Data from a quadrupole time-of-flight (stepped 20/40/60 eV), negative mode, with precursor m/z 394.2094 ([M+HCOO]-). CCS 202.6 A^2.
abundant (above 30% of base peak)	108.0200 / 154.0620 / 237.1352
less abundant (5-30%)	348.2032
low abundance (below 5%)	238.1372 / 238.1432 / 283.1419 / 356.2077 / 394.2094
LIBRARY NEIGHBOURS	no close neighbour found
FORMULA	C17H27N5O3
NAME	ethyl 5-amino-1-[1-(cyclopentylcarbamoyl)piperidin-4-yl]-1H-imidazole-4-carboxylate
SMILES	CCOC(=O)c1ncn(C2CCN(C(=O)NC3CCCC3)CC2)c1N
